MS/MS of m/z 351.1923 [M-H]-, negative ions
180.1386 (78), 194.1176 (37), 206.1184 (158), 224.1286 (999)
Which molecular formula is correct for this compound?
C18H28N2O5
Structure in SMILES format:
CC1CCC(N2CC(C(=O)N3CCOC(CC(=O)O)C3)CC2=O)CC1
Record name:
2-{4-[1-(4-methylcyclohexyl)-5-oxopyrrolidine-3-carbonyl]morpholin-2-yl}acetic acid
Instrument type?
Bruker timsTOF Pro 2
CE:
40 eV
CCS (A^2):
207.3
